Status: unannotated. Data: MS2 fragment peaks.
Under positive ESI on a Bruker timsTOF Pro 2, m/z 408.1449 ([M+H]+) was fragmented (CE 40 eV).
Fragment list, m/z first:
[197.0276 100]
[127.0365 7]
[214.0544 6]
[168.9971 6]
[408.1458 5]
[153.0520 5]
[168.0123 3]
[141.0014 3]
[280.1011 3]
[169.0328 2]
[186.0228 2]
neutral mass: 407.1367
formula: C21H23F2NO3S
rdbe: 10
groups: amide; benzene ring; piperidine; aryl fluoride
smiles: CCS(=O)(=O)c1cccc(C(=O)N2CCCCC2Cc2cc(F)ccc2F)c1
